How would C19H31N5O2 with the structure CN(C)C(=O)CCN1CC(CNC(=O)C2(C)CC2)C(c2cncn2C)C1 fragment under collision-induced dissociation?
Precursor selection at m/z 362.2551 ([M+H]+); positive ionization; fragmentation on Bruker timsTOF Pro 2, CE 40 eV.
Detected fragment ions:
strong (>30%): 95.0611 [C5H7N2+] 147.0928 [C9H11N2+] 176.1191 [C10H14N3+] 275.1877 [C15H23N4O+]
medium (5-30%): 83.0498 [C5H7O+] 121.0769 [C7H9N2+] 133.0771 [C8H9N2+] 135.0930 [C8H11N2+] 138.1028 [C7H12N3+] 145.0773 [C9H9N2+] 164.1194 [C9H14N3+] 194.1304 [C10H16N3O+] 232.1456 [C13H18N3O+] 234.1607 [C13H20N3O+] 246.1609 [C14H20N3O+]
weak (<5%): 82.0657 [C5H8N+] 97.0765 [C5H9N2+] 109.0767 [C6H9N2+] 150.1031 [C8H12N3+] 159.0930 [C10H11N2+]
CCS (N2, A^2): 193.3
